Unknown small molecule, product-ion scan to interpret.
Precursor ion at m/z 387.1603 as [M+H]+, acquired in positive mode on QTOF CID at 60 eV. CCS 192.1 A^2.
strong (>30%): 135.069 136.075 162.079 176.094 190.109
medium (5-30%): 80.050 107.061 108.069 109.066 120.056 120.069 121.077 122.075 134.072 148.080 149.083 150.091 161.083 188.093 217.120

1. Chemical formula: C18H22N6O2S
2. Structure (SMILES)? n1c(C)nn2nc(N3CCN(S(=O)(=O)c4cc(C)ccc4C)CC3)ccc12
3. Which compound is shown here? 1-(2,5-dimethylbenzenesulfonyl)-4-{2-methyl-[1,2,4]triazolo[1,5-b]pyridazin-6-yl}piperazine
